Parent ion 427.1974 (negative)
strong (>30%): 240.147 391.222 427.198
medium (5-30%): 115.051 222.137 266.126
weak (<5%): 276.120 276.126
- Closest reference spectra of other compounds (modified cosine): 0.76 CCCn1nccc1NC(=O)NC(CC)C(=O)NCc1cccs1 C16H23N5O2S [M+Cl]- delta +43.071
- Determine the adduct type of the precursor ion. [M+Cl]-
- Exact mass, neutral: 392.2284
- Which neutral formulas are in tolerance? C15H30F2N8S (-0.6 ppm), C17H28N8O3 (-1.1 ppm), C16H32N4O7 (+2.3 ppm), C20H29F5N2 (+7.4 ppm), C14H31F3N4O5 (+8.5 ppm); 50 CHNOPSFCl formulas within 10 ppm
- What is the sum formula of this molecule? C17H28N8O3
- Assign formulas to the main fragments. 391.222 C17H27N8O3-; 266.126 C11H16N5O3-; 240.147 C10H18N5O2-
- Structure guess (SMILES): CC(C)n1nccc1NC(=O)NCC(O)CNC(=O)Nc1ccnn1C(C)C
- Instrument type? Bruker timsTOF Pro 2
- Energy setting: 20 eV
- Collision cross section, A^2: 202.5
